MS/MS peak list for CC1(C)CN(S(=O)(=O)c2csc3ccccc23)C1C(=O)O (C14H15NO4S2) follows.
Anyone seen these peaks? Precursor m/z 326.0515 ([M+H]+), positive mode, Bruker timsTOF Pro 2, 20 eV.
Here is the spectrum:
280.0465 (100), 196.9734 (30), 180.9785 (9), 162.0382 (4), 326.0521 (4), 147.0272 (4), 262.0907 (3)
